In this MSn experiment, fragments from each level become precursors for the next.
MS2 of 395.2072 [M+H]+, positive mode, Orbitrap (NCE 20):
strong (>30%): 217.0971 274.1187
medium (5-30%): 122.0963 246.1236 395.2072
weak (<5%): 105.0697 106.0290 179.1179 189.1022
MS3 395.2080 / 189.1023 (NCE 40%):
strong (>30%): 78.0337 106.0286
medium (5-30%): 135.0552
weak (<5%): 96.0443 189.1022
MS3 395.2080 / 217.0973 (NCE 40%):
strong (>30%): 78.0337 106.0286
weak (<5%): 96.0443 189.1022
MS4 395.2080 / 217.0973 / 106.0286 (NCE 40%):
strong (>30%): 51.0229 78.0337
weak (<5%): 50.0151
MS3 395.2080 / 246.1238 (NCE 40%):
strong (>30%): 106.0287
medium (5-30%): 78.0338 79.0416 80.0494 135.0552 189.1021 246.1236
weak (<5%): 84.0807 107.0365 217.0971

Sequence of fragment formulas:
C22H27N4O3+, minus C11H14N2O2 gives C11H13N2O+
C22H27N4O3+, minus C10H14N2O gives C12H13N2O2+, minus C6H9NO gives C6H4NO+
C22H27N4O3+, minus C9H11NO gives C13H16N3O2+
- Write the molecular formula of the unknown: C22H26N4O3
- Tentative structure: c1(C(=O)N2CCCC(C(=O)NCC(=O)NCCc3ccccc3)C2)ccncc1
